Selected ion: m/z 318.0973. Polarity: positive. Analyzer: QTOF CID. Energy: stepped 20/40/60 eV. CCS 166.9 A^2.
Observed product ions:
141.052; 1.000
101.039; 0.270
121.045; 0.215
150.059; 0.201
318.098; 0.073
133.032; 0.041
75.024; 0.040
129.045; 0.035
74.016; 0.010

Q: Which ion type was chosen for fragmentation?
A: [M+H]+
Q: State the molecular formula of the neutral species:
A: C14H17F2NO3S
Q: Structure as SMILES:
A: CC(C(=O)NC1CCS(=O)(=O)CC1)c1c(F)cccc1F
